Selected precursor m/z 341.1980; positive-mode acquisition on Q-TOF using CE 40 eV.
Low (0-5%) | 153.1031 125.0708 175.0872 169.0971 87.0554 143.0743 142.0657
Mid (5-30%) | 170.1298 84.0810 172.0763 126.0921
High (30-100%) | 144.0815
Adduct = [M+H]+
Neutral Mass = 340.1899
Precursor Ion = C19H25N4O2+
Fragments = 172.0763 C11H10NO+; 170.1298 C8H16N3O+; 144.0815 C10H10N+; 126.0921 C7H12NO+; 84.0810 C5H10N+
Diagnostic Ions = 84.0810 = tetrahydropyridinium (piperidine type)
Formula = C19H24N4O2
Rdbe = 10
Groups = amide; urea; benzene ring; indole; piperidine
Name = 1-{1-[2-(6-methyl-1H-indol-3-yl)acetyl]piperidin-4-yl}imidazolidin-2-one
Smiles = Cc1ccc2c(CC(=O)N3CCC(N4CCNC4=O)CC3)c[nH]c2c1
